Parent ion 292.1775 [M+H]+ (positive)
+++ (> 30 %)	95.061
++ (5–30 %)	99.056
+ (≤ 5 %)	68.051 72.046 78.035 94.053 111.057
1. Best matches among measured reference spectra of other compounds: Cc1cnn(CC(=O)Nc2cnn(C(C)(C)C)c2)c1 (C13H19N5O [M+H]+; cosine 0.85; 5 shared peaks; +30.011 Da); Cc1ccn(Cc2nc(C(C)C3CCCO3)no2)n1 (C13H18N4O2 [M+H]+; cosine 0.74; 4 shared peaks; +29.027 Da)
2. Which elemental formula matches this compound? C14H21N5O2
3. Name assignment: (3S,4S)-N-methyl-N-[(4-methyl-1H-pyrazol-3-yl)methyl]-4-[(1-methyl-1H-pyrazol-4-yl)oxy]oxolan-3-amine
4. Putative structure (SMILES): Cc1c[nH]nc1CN(C)C1COCC1Oc1cnn(C)c1
5. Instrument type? Bruker timsTOF Pro 2
6. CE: 60 eV
7. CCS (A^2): 169.4
